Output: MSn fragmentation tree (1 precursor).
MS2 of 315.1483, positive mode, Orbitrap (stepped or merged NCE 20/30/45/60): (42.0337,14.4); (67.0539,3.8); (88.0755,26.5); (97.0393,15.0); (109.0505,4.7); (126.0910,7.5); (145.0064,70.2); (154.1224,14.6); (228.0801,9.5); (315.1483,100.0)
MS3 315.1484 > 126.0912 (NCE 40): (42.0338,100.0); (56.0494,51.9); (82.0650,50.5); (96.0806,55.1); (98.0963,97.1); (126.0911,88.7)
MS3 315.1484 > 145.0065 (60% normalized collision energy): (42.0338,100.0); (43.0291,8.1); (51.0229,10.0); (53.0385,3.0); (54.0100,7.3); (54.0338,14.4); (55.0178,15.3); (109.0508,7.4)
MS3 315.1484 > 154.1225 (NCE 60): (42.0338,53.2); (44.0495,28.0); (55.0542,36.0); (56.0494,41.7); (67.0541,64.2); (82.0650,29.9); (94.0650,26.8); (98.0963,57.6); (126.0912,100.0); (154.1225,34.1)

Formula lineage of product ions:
C13H23N4O3S+ -(C6H11N3O2S)-> C7H12NO+
C13H23N4O3S+ -(C9H18N2O)-> C4H5N2O2S+
C13H23N4O3S+ -(C4H7N3O2S)-> C9H16NO+
Question: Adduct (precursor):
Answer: [M+H]+
Question: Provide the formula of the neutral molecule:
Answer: C13H22N4O3S
Question: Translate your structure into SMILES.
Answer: Cn1cc(S(=O)(=O)NCC2(N3CCOCC3)CCC2)cn1
